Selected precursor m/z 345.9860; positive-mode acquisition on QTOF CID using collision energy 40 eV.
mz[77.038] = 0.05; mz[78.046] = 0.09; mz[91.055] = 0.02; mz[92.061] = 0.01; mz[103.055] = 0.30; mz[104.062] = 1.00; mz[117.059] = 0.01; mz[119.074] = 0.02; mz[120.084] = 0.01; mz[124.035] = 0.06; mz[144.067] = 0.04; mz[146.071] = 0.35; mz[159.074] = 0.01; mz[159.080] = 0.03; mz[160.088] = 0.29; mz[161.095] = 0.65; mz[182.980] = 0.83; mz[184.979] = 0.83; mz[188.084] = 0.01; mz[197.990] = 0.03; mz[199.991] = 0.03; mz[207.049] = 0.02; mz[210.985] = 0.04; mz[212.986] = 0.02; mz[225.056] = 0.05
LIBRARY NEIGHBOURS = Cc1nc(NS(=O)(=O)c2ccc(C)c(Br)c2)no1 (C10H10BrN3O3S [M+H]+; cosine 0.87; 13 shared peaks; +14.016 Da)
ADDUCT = [M+H]+
FORMULA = C11H12BrN3O3S
FRAGMENTS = 182.980 C8H8Br+, 124.035 C7H8S+, 104.062 C8H8+, 103.055 C8H7+, 77.038 C6H5+
SMILES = Cc1nc(NS(=O)(=O)c2cc(C)c(Br)cc2C)no1
